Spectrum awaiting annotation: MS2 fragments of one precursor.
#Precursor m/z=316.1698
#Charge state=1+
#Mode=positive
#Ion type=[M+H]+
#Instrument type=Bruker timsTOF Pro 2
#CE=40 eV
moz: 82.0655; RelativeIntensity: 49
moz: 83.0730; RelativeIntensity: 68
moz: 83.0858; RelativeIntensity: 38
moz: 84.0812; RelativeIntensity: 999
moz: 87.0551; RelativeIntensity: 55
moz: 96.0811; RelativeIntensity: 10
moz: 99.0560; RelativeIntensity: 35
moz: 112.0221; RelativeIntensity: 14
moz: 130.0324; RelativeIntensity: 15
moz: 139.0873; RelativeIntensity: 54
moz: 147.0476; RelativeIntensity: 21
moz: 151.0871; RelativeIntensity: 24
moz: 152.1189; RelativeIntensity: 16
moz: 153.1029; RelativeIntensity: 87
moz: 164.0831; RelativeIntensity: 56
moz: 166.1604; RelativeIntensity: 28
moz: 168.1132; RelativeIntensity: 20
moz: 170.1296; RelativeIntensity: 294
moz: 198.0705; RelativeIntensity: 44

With [M+H]+ as the ion type, we get M = 316.1698 - 1.0073 = 315.1625.
Tolerance 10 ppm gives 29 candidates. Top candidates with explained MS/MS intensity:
C12H19F2N7O +1.9 ppm, 99%
C14H25N3O3S +2.7 ppm, 100%
C11H21N7O4 -9.5 ppm, 95%
Only C14H25N3O3S explains m/z 112.0221, assigning it to C5H6NS+; C12H19F2N7O does not.
C14H25N3O3S accounts for the largest share of fragment intensity and is selected (+2.7 ppm, RDBE 4).
Going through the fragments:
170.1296 C8H16N3O+, loss of C6H10O2S
153.1029 C8H13N2O+, loss of C6H13NO2S
139.0873 C7H11N2O+, loss of C7H15NO2S
87.0551 C3H7N2O+, loss of C11H19NO2S
84.0812 C5H10N+, loss of C9H16N2O3S; tetrahydropyridinium (piperidine type)
83.0730 C5H9N+, loss of C9H17N2O3S
82.0655 C5H8N+, loss of C9H18N2O3S
Give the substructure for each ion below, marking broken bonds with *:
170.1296 *N1CCCC(N2CCNC2=O)C1
153.1029 *CCCC(C*)N1CCNC1=O
87.0551 *N1CCNC1=O
84.0812 *C1CCCN(*)C1
The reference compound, CC(CS(=O)(=O)N1CCCC(N2CCNC2=O)C1)C1CC1, has the formula C14H25N3O3S.
